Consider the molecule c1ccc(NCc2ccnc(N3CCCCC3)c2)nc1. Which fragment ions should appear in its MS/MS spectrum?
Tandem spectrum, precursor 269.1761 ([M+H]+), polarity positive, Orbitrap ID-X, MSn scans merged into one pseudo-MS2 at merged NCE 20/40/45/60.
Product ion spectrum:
269.176 100 C16H21N4+
176.131 78 C11H16N2+
175.123 87 C11H15N2+
174.115 4 C11H14N2+
163.123 12 C10H15N2+
147.092 4 C9H11N2+
146.084 5 C9H10N2+
145.076 8 C9H9N2+
133.076 15 C8H9N2+
132.081 3 C9H10N+
109.052 3
108.068 10 C6H8N2+
93.057 5 C6H7N+
92.049 13 C6H6N+
84.081 16 C5H10N+
81.057 6
80.049 11 C5H6N+
65.039 17 C5H5+
56.049 3 C3H6N+
